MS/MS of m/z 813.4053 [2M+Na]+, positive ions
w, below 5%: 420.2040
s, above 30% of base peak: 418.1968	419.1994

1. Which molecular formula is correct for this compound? C20H25N7O2
2. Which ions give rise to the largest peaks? 418.1968 C20H25N7NaO2+
3. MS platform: Bruker timsTOF Pro 2
4. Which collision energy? 20/40/60 eV combined
5. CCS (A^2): 278.2
